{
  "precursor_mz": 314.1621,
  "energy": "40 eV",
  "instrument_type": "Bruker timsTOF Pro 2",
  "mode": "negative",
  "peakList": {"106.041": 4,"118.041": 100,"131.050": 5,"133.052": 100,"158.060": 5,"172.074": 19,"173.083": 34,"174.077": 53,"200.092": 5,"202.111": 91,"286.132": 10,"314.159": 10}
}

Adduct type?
[M-H]-
Elemental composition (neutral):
C16H21N5O2
Molecule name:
N-{imidazo[1,2-b]pyridazin-6-yl}-1-(oxane-2-carbonyl)pyrrolidin-3-amine
2D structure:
O=C(C1CCCCO1)N1CCC(Nc2ccc3nccn3n2)C1
